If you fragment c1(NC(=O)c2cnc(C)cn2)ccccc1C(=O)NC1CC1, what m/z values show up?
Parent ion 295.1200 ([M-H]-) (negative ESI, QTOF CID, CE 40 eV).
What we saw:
minor: 117.045	149.071	157.074	158.072	176.087	184.088	209.070	295.125 | moderate: 143.061	168.056	176.080	182.072	183.054	212.081	237.076 | major: 93.046	118.029	145.041	201.066
